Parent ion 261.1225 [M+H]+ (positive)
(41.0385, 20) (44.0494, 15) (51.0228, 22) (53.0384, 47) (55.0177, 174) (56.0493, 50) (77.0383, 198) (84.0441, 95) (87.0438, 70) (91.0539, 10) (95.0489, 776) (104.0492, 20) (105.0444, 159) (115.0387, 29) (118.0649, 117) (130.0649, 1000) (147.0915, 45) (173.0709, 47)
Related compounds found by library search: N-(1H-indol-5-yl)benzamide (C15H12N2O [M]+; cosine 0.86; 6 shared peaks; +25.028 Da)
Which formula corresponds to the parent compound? C14H16N2O3
Informative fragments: 77.0383 = phenyl
SMILES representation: COC(=O)CCC(=O)N1CCC(c2ccccc2)=N1
Instrument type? Orbitrap ID-X
Which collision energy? NCE 60
